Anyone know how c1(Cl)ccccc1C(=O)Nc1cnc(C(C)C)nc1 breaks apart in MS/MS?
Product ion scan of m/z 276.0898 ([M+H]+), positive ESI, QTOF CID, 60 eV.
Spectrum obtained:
> 30 %: [111.0001 [C6H4Cl+], 138.9950 [C7H4ClO+]]
5–30 %: [74.0156 [C6H2+], 75.0235 [C6H3+], 95.0607, 117.0579, 139.0066]
≤ 5 %: [84.9846, 122.0711 [C6H8N3+], 123.0562]
